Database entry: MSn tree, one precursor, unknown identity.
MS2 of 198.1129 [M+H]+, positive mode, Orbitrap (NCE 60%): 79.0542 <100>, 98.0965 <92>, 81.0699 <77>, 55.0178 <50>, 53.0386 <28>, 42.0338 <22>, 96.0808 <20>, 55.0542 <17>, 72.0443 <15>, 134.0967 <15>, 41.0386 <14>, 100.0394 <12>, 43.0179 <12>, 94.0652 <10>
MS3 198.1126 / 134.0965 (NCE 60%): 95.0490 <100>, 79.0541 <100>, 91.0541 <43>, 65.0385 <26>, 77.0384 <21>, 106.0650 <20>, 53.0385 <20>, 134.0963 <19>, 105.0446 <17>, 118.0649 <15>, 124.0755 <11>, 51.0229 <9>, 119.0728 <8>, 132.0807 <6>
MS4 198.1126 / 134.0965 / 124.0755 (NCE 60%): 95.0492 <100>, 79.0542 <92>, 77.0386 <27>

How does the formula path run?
C10H16NO3+, minus CH4O3 gives C9H12N+
- Assigned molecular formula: C10H15NO3
- Predicted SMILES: CC(C)(C)c1cnc(CCC(=O)O)o1
